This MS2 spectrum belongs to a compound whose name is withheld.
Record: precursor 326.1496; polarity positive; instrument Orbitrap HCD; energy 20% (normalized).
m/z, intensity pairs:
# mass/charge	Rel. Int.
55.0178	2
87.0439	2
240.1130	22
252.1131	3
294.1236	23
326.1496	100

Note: [M+H]+ assumed; M = 326.1496 - 1.0073 = 325.1423 Da.
At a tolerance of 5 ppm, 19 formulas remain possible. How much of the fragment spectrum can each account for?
C18H19N3O3 -1.0 ppm, 100%
C10H23N5O5S +1.0 ppm, 100%
C12H20N7O2P +2.2 ppm, 100%
C13H19F4N3O2 +3.0 ppm, 100%
Fragment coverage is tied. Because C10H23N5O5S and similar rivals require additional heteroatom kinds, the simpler C18H19N3O3 is chosen (-1.0 ppm; RDBE 11).
Annotated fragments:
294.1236 C17H16N3O2+, loss of methanol (CH4O)
240.1130 C14H14N3O+, loss of C4H6O2
Cleaved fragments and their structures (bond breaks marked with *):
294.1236 *C(=O)CCn1ccn2nc(-c3ccc(C)c(C)c3)cc2c1=O
240.1130 *n1ccn2nc(-c3ccc(C)c(C)c3)cc2c1=O
Identified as COC(=O)CCn1ccn2nc(-c3ccc(C)c(C)c3)cc2c1=O (molecular formula C18H19N3O3).
